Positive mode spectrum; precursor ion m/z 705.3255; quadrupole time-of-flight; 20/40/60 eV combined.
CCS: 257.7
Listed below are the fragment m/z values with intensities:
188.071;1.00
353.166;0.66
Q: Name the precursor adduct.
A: [2M+H]+
Q: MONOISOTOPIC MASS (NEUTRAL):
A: 352.1587
Q: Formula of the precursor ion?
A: C42H43F2N4O4+
Q: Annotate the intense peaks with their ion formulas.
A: 353.166 C21H22FN2O2+, 188.071 C11H10NO2+
Q: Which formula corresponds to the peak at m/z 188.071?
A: C11H10NO2+
Q: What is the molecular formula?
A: C21H21FN2O2
Q: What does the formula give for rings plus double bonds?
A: 12
Q: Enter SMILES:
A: O=C1CCCN1c1ccc(C(=O)N(Cc2ccccc2F)C2CC2)cc1
Q: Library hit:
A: N-cyclopropyl-N-[(2-fluorophenyl)methyl]-4-(2-oxopyrrolidin-1-yl)benzamide
